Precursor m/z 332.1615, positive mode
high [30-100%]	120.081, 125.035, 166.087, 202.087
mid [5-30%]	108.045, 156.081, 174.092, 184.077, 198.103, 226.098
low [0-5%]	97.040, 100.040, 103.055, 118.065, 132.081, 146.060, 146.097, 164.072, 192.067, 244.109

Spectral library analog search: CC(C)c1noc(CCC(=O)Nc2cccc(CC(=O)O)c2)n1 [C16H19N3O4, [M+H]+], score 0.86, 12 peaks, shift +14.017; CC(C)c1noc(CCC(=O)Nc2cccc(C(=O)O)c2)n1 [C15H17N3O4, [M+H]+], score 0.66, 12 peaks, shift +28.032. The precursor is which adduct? [M+H]+. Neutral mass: 331.1532. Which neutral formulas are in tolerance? C17H21N3O4 (+3.1 ppm), C9H26ClN7O2S (-4.5 ppm), C17H21F4NO (-5.1 ppm), C12H19F2N7O2 (-7.9 ppm), C14H22F5NO2 (-8.6 ppm); 44 CHNOPSFCl formulas within 10 ppm. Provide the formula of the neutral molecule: C17H21N3O4. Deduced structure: CC(C)c1noc(CCC(=O)Nc2ccc(C(C)C(=O)O)cc2)n1. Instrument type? Bruker timsTOF Pro 2. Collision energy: 40 eV. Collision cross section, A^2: 188.3.
